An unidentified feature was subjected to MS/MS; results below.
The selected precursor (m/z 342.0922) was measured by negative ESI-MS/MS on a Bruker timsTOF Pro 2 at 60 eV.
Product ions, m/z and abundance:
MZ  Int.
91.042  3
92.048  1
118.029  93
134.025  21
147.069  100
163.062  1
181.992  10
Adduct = [M-H]-
Formula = C17H17N3O3S
Smiles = C(C#N)c1ccc(NS(=O)(=O)c2ccc(NC(=O)CC)cc2)cc1
